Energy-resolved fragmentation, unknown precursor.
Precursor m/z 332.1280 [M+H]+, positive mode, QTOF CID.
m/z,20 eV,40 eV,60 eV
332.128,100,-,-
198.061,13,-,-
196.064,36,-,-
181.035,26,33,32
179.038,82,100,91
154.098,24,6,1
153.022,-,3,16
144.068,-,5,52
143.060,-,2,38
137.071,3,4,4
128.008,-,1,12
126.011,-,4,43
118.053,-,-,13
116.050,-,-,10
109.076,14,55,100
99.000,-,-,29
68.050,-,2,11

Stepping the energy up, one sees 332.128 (C16H19ClN5O+) lose its lead to 109.076 (C6H9N2+).
{"fragments": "196.064 C9H11ClN3+; 179.038 C9H8ClN2+; 154.098 C7H12N3O+; 153.022 C7H6ClN2+; 144.068 C9H8N2+; 143.060 C9H7N2+; 118.053 C7H6N2+; 109.076 C6H9N2+", "formula": "C16H18ClN5O", "smiles": "O=C(Cc1c(C)n[nH]c1C)NC(C)c1nc2cc(Cl)ccc2[nH]1"}
